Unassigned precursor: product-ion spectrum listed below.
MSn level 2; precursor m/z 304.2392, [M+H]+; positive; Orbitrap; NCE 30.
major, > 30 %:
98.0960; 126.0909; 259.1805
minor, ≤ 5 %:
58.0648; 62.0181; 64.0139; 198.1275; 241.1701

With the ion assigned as [M+H]+, the free molecule has mass 304.2392 - 1.0073 = 303.2319.
Exam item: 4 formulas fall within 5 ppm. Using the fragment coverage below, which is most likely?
C15H30FN3O2 -0.9 ppm, 96%
C16H34NO2P -2.6 ppm, 61%
C18H29N3O +2.8 ppm, 96%
C17H34ClNO -3.2 ppm, 18%
Coverage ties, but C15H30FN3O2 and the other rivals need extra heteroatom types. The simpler C18H29N3O is right (+2.8 ppm; RDBE 6).
Interpreting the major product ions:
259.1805 C16H23N2O+, loss of dimethylamine or ethylamine (C2H7N)
126.0909 C7H12NO+, loss of C11H18N2
98.0960 C6H12N+, loss of C12H18N2O
Suggested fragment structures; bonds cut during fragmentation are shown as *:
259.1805 *C(CNC(=O)C1CCCN(C)C1)c1ccc(C)cc1
126.0909 *C(=O)C1CCCN(C)C1
98.0960 *C1CCCN(C)C1
Identified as Cc1ccc(C(CNC(=O)C2CCCN(C)C2)N(C)C)cc1 (molecular formula C18H29N3O).
